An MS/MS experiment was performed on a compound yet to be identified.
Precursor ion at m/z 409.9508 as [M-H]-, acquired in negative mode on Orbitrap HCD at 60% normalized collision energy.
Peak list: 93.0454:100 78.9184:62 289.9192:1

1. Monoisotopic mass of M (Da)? 410.9582
2. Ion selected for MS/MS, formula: C15H14Br2N3O-
3. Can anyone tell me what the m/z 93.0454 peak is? C5H5N2-
4. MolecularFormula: C15H15Br2N3O
5. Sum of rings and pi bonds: 9
6. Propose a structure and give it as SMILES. CC(C)c1cc(Br)c(NC(=O)Nc2cccnc2)c(Br)c1
